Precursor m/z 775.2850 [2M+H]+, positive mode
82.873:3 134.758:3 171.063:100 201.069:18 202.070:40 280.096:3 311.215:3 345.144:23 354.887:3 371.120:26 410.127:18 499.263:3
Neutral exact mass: 387.1394
Which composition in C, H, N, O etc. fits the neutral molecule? C20H19F2N3O3
Putative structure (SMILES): C(=O)(NCc1cccc(OCC(F)F)c1)c1cc(=O)n(-c2ccc(C)cc2)[nH]1
Known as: N-{[3-(2,2-difluoroethoxy)phenyl]methyl}-1-(4-methylphenyl)-5-oxo-2,5-dihydro-1H-pyrazole-3-carboxamide
Instrument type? Bruker timsTOF Pro 2
Energy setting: 60 eV
Collision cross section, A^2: 261.4
